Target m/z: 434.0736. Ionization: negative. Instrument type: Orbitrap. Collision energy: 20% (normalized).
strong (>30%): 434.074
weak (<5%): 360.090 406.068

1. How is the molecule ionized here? [M-H]-
2. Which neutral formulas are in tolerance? C23H18ClN3O2S (+0.1 ppm), C19H21Cl2F2NO4 (-1.6 ppm), C18H21ClF3N3S2 (-2.0 ppm), C13H10F5N9O3 (-4.1 ppm); 140 CHNOPSFCl formulas within 5 ppm
3. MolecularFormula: C23H18ClN3O2S
4. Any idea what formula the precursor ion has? C23H17ClN3O2S-
5. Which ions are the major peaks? 360.090 C21H15ClN3O-
6. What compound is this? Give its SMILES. O=C(NN=Cc1ccc(Cl)cc1)c1ccc(N2C(=O)CSC2c2ccccc2)cc1
